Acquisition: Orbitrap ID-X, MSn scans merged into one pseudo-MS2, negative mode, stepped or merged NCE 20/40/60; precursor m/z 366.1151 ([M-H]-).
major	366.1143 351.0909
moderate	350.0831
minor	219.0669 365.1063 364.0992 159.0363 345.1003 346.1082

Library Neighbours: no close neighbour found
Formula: C22H14FN5
Fragments: 351.0909 C21H10FN5-; 350.0831 C21H9FN5-; 219.0669 C13H7N4-
Rdbe: 18
Groups: benzene ring, pyridine, indole, imidazole, aryl fluoride
Smiles: Cc1[nH]c2ccc(F)cc2c1-c1nc2c3cccnc3c3ncccc3c2[nH]1
